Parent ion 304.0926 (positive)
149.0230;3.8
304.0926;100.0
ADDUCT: [M+H]+
CANDIDATE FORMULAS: C14H13N3O5 (-0.6 ppm), C17H18ClNS (+1.6 ppm), C8H22N3O3PS2 (+4.3 ppm); 21 CHNOPSFCl formulas within 5 ppm
FORMULA: C14H13N3O5
GROUPS: amide; methoxy; benzene ring; pyrimidine
SMILES: O=C(Nc1cnc(OC)nc1OC)c1ccc2c(c1)OCO2
INSTRUMENT: Orbitrap ID-X
COLLISION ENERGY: 20% (normalized)
